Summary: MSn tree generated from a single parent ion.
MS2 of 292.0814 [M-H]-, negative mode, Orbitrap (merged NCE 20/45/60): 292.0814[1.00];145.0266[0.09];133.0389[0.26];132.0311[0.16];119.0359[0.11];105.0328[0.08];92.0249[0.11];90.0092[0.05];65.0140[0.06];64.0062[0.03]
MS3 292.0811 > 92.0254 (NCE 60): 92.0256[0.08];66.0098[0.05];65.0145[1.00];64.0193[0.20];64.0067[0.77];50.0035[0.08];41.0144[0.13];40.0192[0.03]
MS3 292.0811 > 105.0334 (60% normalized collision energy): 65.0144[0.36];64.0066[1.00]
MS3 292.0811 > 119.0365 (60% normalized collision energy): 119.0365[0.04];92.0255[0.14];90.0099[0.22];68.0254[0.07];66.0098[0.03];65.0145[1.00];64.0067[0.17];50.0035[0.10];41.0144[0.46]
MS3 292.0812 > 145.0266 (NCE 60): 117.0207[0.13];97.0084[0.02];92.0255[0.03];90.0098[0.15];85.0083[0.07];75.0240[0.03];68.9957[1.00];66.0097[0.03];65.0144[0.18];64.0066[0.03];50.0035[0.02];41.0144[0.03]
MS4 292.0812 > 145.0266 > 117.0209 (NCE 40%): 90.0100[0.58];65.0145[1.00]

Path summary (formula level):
C13H9F3N5- -(C8H6F3N)-> C5H3N4-
C13H9F3N5- -(C6H5N5)-> C7H4F3-
FORMULA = C13H10F3N5
SMILES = FC(F)(F)c1cccc(CNc2ncnc3[nH]ncc23)c1
